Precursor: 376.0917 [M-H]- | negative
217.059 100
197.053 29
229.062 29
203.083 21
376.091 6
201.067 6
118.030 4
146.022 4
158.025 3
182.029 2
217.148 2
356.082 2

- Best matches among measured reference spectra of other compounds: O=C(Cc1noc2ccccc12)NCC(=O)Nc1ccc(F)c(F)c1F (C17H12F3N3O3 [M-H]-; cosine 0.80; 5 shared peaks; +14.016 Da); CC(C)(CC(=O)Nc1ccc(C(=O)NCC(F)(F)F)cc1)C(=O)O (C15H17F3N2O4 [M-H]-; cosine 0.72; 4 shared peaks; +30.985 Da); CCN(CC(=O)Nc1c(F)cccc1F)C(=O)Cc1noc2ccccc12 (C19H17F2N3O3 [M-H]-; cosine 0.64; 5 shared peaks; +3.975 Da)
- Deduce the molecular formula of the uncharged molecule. C18H14F3N3O3
- Can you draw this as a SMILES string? CN(CC(=O)Nc1ccc(F)c(F)c1F)C(=O)Cc1noc2ccccc12
- Instrument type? Bruker timsTOF Pro 2
- Energy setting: 20 eV
- CCS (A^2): 182.4
